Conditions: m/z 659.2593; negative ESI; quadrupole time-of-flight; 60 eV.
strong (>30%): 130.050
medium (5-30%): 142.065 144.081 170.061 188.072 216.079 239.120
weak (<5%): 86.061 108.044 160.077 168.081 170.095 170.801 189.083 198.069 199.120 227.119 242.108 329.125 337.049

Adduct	[2M-H]-
Neutral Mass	330.1328
Formula	C16H18N4O4
Fragments	130.050 C5H8NO3-; 86.061 C4H8NO-
Groups	carboxylic acid; amide; benzene ring; morpholine
Smiles	c1cccc(-n2nnc(CC(=O)N3CCOCC3C(=O)O)c2C)c1
Name	4-[2-(5-methyl-1-phenyl-1H-1,2,3-triazol-4-yl)acetyl]morpholine-3-carboxylic acid
